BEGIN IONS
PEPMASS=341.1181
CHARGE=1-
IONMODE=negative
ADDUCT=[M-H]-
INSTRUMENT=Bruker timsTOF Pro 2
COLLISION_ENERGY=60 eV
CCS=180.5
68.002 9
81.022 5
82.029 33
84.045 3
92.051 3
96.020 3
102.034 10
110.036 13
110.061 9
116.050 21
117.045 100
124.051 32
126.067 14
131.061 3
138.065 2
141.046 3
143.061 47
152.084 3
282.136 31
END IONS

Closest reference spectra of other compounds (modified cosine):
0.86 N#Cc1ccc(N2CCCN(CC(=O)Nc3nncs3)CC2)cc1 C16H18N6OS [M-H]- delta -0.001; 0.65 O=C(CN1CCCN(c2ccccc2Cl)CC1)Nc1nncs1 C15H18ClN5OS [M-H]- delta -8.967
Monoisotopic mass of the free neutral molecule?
342.1263
Which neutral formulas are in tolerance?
C14H28FO2PS2 (+0.4 ppm), C12H23FN2O6S (-2.1 ppm), C16H18N6OS (-2.6 ppm), C18H18F4O2 (+3.2 ppm), C11H15F5N6O (+7.7 ppm); 74 CHNOPSFCl formulas within 10 ppm
Formula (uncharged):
C16H18N6OS
Elucidated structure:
N#Cc1ccccc1N1CCCN(CC(=O)Nc2nncs2)CC1
Name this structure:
2-[4-(2-cyanophenyl)-1,4-diazepan-1-yl]-N-(1,3,4-thiadiazol-2-yl)acetamide
